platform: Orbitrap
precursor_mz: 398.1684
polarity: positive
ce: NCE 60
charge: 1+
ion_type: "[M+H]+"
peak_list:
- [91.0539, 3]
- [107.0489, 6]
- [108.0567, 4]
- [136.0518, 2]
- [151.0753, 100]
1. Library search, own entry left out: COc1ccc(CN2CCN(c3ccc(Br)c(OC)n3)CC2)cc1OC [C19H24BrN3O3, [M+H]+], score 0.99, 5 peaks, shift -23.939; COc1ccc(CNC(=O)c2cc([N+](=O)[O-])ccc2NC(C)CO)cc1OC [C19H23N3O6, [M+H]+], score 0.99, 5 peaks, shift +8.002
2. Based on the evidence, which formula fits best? C19H22F3N3O3
3. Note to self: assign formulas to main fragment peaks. 151.0753 C9H11O2+; 107.0489 C7H7O+
4. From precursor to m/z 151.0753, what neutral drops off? C10H12F3N3O
5. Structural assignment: n1ccc(C(F)(F)F)nc1OC1CCN(Cc2ccc(OC)c(OC)c2)CC1
